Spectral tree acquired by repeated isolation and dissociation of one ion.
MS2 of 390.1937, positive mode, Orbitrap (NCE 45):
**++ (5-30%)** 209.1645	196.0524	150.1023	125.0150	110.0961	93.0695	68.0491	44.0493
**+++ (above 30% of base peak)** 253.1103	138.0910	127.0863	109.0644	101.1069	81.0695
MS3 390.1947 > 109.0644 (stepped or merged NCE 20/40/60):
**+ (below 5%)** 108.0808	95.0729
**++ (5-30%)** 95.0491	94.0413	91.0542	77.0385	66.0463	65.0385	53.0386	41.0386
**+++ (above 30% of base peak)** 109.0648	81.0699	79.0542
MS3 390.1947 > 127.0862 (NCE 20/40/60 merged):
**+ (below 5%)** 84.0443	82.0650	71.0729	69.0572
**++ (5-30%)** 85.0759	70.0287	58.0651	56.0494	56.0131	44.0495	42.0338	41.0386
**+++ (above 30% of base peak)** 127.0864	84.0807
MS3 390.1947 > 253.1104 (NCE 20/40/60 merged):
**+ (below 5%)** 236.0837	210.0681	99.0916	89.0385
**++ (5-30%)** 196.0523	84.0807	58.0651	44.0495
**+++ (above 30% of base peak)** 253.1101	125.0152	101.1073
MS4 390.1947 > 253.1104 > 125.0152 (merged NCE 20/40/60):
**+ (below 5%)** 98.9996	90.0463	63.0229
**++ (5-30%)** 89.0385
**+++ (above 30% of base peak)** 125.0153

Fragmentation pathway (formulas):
C21H29ClN3O2+ -(C14H20ClN3O)-> C7H9O+
C21H29ClN3O2+ -(C15H18ClNO)-> C6H11N2O+
C21H29ClN3O2+ -(C8H11NO)-> C13H18ClN2O+ -(C6H12N2O)-> C7H6Cl+
So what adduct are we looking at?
[M+H]+
Proposed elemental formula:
C21H28ClN3O2
Structure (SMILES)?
CC1CN(C(=O)C2CC23CCNCC3)CCN1C(=O)Cc1cccc(Cl)c1
